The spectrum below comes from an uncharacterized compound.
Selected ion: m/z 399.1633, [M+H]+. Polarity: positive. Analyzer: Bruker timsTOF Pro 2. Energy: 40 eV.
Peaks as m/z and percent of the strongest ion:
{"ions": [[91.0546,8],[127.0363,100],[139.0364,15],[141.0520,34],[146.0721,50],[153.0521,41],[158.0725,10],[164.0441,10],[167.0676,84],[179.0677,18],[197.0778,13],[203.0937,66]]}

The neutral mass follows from [M+H]+ as 399.1633 - 1.0073 = 398.1560 Da.
There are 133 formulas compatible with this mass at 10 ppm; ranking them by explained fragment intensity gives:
C14H20F2N10S -0.2 ppm, 100%
C16H26N6O2S2 +0.4 ppm, 100%
C16H18N10O3 -0.8 ppm, 100%
C21H20F2N4O2 +1.5 ppm, 100%
C15H22N6O7 +2.6 ppm, 100%
Fragment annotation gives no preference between C21H20F2N4O2 and C16H18N10O3; C21H20F2N4O2 is the formula (+1.5 ppm, RDBE 13).
Proposed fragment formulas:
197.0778 C11H11F2O+, loss of C10H10N4O
179.0677 C11H9F2+, loss of C10H12N4O2
167.0676 C10H9F2+, loss of C11H12N4O2
153.0521 C9H7F2+, loss of C12H14N4O2
141.0520 C8H7F2+, loss of C13H14N4O2
139.0364 C8H5F2+, loss of C13H16N4O2
127.0363 C7H5F2+, loss of C14H16N4O2
The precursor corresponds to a C21H20F2N4O2 species with structure O=C(Cn1cc(-c2ccccc2)nn1)NC1(c2ccc(F)cc2F)CCOCC1.
